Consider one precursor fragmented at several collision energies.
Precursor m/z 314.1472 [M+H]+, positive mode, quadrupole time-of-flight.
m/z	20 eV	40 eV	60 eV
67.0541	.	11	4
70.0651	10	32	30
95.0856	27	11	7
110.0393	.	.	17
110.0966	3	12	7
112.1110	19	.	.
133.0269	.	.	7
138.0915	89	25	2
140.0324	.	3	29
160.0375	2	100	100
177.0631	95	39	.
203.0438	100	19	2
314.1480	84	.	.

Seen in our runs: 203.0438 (C8H6F3N2O+) tops the low-energy scan, 160.0375 (C7H5F3N+) tops the high-energy scan.
Assign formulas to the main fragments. 203.0438 C8H6F3N2O+, 177.0631 C7H8F3N2+, 160.0375 C7H5F3N+, 138.0915 C8H12NO+, 112.1110 C7H14N+, 110.0966 C7H12N+, 110.0393 C6H5FN+, 95.0856 C7H11+. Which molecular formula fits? C15H18F3N3O. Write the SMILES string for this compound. c1cc(CNC(=O)NCC2CC2C2CC2)nc(C(F)(F)F)c1. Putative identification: rac-3-{[(1R,2S)-[1,1'-bi(cyclopropane)]-2-yl]methyl}-1-{[6-(trifluoromethyl)pyridin-2-yl]methyl}urea.
